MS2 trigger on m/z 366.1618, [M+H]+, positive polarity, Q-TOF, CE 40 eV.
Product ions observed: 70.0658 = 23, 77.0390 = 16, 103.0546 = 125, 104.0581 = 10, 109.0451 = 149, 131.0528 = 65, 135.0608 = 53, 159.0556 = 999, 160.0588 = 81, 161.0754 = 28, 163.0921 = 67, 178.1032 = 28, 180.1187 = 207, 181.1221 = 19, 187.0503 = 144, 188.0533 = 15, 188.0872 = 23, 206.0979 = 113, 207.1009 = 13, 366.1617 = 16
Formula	C21H20FN3O2
Smiles	O=C(Cc1n[nH]c(=O)c2ccccc12)N1CCCC1Cc1cccc(F)c1
